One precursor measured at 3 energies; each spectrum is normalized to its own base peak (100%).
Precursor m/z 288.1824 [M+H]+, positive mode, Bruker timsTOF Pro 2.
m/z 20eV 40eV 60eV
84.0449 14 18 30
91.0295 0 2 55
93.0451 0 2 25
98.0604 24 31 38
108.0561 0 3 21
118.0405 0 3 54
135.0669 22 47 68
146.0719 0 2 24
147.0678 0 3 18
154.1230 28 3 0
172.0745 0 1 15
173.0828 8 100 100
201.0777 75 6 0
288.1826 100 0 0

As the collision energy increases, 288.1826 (C15H22N5O+) gives way to 173.0828 (C9H9N4+) as the dominant ion.
- Major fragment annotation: 201.0777 C10H9N4O+; 173.0828 C9H9N4+; 154.1230 C9H16NO+; 147.0678 C7H7N4+; 146.0719 C8H8N3+; 135.0669 C6H7N4+; 118.0405 C6H4N3+; 108.0561 C5H6N3+
- Anyone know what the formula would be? C15H21N5O
- SMILES: c1c(C)nc(NC2CCC(=O)NC2C(C)(C)C)nc1C#N
